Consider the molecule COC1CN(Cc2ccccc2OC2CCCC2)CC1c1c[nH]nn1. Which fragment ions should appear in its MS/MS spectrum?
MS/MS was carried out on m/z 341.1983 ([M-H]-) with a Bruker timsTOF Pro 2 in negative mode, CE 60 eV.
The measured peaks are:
> 30 %: m/z 104.038 [C6H4N2-],107.049 [C7H7O-],108.057 [C5H6N3-],135.067 [C6H7N4-]
5–30 %: m/z 78.035 [C5H4N-],118.028,133.053 [C6H5N4-],167.093 [C7H11N4O-]
